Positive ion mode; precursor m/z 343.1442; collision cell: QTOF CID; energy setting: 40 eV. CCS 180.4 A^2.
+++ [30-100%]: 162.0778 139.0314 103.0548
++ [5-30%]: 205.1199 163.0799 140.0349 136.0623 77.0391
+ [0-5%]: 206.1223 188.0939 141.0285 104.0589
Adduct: [M+H]+
Candidate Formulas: C9H17F3N8O3 (-1.9 ppm), C12H27N2O5PS (-2.6 ppm), C17H19ClN6 (+2.8 ppm), C19H19FN2O3 (-3.1 ppm), C13H25Cl2FN4O (-5.9 ppm); 65 CHNOPSFCl formulas within 10 ppm
Formula: C17H19ClN6
Smiles: CC(c1ccccc1Cl)N1CCN(c2ncnc3nc[nH]c23)CC1
